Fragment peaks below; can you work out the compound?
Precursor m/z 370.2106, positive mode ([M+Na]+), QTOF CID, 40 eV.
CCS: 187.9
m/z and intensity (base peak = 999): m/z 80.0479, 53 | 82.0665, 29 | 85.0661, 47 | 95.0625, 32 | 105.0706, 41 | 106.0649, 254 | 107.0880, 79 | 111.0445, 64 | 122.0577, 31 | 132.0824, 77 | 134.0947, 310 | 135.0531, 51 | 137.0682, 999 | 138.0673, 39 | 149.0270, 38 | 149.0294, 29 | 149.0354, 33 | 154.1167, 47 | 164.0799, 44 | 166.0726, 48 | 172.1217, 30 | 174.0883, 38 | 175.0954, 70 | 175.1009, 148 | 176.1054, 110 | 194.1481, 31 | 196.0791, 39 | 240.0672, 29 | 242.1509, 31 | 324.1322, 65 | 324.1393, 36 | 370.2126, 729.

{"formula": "C19H29N3O3", "groups": "amide, urea, benzene ring, pyrrolidine", "smiles": "CC(CCc1ccc(OC(C)C)cc1)NC(=O)N1CCC(C(N)=O)C1"}
